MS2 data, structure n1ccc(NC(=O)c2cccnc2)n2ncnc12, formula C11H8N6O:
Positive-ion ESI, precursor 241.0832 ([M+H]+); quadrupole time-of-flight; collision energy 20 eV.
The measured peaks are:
78.0343 : 11
106.0291 : 100
137.0462 : 39
224.0560 : 3
241.0836 : 90
Ion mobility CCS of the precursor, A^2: 152.6
